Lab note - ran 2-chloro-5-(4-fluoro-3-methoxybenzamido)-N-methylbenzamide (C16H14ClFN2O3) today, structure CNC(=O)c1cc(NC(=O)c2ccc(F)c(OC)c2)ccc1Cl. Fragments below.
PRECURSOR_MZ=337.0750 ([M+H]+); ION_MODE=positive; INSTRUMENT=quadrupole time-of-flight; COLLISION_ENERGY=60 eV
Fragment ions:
"m/z","Relative"
"74.0159","5"
"75.0239","10"
"77.0398","36"
"81.0141","3"
"82.0228","4"
"95.0300","70"
"97.0458","15"
"99.0003","8"
"110.0174","47"
"123.0365","5"
"123.9952","3"
"125.0406","87"
"136.9804","2"
"139.0194","3"
"143.0515","3"
"153.0367","100"
"154.9913","2"
"172.0574","3"
